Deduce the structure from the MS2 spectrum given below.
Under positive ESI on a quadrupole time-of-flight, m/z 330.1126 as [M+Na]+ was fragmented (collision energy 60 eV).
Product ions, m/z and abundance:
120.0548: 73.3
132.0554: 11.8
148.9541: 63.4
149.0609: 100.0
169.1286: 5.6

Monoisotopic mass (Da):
307.1242
Calculated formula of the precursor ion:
C16H21NNaO3S+
Assign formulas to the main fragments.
149.0609 C9H9O2+; 132.0554 C7H9NaO+; 120.0548 C6H9NaO+
Which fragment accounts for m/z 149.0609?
C9H9O2+
Which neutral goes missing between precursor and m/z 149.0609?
C7H12NNaOS
Q: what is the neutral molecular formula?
C16H21NO3S
Unsaturation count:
7
Annotated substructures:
amide, thioether, benzene ring
Translate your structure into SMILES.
O=C(CSCc1cccc2c1OCCO2)NC1CCCC1
